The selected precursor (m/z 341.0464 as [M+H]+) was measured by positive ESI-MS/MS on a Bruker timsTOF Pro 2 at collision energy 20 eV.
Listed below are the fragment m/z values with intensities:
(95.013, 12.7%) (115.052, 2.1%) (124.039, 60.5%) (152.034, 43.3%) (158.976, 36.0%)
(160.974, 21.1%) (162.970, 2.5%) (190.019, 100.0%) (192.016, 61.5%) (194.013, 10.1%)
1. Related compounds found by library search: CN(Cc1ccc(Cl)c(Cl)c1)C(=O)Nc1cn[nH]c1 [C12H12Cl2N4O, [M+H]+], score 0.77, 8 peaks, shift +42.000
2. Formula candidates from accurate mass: C11H7ClF2N8O (-2.4 ppm), C15H14Cl2N2O3 (+2.9 ppm), C10H13FN2O8S (+4.3 ppm); 135 CHNOPSFCl formulas within 10 ppm
3. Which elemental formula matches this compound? C15H14Cl2N2O3
4. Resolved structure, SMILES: c1coc(C(=O)NCC(=O)N(C)Cc2ccc(Cl)cc2Cl)c1
